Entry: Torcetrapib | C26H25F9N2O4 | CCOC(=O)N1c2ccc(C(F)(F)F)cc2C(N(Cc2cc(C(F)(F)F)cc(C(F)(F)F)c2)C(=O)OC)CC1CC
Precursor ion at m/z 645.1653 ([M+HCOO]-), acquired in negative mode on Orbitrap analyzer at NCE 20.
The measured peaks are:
strong (>30%): 44.9978
medium (5-30%): 227.0294 340.0389 371.1196
